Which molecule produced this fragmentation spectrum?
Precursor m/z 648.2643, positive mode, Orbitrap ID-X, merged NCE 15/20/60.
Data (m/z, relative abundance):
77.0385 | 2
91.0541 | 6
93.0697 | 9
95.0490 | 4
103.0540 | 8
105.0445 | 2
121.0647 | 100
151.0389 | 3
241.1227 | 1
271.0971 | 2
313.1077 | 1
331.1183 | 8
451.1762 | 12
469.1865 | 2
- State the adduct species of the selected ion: [M+NH4]+
- Monoisotopic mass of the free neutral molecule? 630.2312
- What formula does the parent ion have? C32H42NO13+
- For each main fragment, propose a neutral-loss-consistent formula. 451.1762 C26H27O7+; 331.1183 C18H19O6+; 121.0647 C8H9O+; 103.0540 C8H7+; 93.0697 C7H9+
- Looking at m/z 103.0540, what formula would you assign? C8H7+
- Fragment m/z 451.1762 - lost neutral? C6H15NO6
- Substructure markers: 91.0541 = benzyl/tropylium
- Composition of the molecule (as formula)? C32H38O13
- double_bond_equivalents: 14
- What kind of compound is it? Lipids and lipid-like molecules > Prenol lipids > Terpene glycosides
- Origin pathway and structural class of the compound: Terpenoids > Monoterpenoids
- Groups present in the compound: ester; phenol; alcohol; glycoside; benzene ring
- Structure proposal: CC=C1C(OC2OC(CO)C(O)C(O)C2O)OC=C(C(=O)OCCc2ccc(O)cc2)C1CC(=O)OCCc1ccc(O)cc1
